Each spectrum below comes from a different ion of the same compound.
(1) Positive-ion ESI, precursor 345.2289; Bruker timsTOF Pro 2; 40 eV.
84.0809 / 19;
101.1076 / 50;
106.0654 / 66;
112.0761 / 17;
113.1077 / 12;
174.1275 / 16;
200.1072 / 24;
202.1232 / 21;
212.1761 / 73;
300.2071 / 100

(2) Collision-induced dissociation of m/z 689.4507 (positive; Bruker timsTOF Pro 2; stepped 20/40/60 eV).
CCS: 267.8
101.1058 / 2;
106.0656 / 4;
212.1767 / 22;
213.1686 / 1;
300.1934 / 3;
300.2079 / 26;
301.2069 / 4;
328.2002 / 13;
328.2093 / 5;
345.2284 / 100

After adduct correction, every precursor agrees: 344.2216 from 345.2289 as [M+H]+; 344.2217 from 689.4507 as [2M+H]+.
Q: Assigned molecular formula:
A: C19H28N4O2
Q: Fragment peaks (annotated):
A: from the [M+H]+ precursor, 300.2071 C18H26N3O+, 212.1761 C11H22N3O+, 200.1072 C13H14NO+, 106.0654 C7H8N+, 101.1076 C5H13N2+
Q: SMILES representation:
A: CN1CCN(C(=O)C2CCCN(C(=O)C(N)c3ccccc3)C2)CC1
